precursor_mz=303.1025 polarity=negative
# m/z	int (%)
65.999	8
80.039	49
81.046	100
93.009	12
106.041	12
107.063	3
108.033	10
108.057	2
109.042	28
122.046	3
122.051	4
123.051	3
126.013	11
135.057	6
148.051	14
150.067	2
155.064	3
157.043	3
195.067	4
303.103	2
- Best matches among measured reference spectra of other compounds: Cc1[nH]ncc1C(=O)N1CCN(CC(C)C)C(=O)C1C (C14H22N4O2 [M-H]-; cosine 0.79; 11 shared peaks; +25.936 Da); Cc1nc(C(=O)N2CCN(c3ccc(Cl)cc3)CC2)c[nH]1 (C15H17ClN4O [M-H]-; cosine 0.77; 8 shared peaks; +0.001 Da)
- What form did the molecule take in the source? [M-H]-
- What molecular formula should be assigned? C15H17ClN4O
- What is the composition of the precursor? C15H16ClN4O-
- Molecular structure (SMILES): Cc1[nH]ncc1C(=O)N1CCN(c2cccc(Cl)c2)CC1
- Structure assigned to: 1-(3-chlorophenyl)-4-(5-methyl-1H-pyrazole-4-carbonyl)piperazine
- Which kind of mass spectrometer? Bruker timsTOF Pro 2
- CE: 60 eV
- CCS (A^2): 178.8
